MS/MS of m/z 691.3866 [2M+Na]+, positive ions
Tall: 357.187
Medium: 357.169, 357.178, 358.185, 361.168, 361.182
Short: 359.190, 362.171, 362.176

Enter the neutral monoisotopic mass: 334.1980. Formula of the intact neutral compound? C15H25F3N4O. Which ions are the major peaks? 357.187 C15H25F3N4NaO+. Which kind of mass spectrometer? Bruker timsTOF Pro 2. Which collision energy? 40 eV. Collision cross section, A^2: 267.6.
